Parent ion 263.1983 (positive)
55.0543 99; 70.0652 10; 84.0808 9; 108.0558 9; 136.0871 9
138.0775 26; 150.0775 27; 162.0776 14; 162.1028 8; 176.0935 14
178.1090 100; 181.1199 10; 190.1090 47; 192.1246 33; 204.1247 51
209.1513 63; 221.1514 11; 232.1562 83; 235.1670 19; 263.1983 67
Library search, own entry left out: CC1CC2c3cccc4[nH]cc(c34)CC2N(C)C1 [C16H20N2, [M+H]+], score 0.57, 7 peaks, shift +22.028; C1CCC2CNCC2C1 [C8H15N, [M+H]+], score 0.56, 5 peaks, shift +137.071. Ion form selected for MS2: [M+H]+. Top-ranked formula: C13H22N6. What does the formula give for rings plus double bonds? 6. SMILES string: n1c(N2CCC(NC)C2)cc(NCC2CC2)nc1N. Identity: Adriforant. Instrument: Orbitrap ID-X. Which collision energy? NCE 45.
